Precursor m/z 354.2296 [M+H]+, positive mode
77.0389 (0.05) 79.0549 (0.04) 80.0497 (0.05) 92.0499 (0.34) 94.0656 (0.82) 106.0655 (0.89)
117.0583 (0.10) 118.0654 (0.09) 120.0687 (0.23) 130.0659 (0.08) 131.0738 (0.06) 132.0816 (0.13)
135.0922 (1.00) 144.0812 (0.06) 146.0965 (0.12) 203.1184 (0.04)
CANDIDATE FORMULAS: C20H27N5O (+2.2 ppm), C19H32ClN3O (-3.0 ppm), C18H37Cl2NO (-8.2 ppm), C14H32ClN5O3 (+8.4 ppm), C13H32N5O4P (+8.9 ppm); 22 CHNOPSFCl formulas within 10 ppm
FORMULA: C20H27N5O
SMILES: CN(C)c1cccc(CNC(=O)N2CCC(Cc3cccnc3)CC2)n1
INSTRUMENT: Bruker timsTOF Pro 2
COLLISION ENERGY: 60 eV
CCS: 182.4
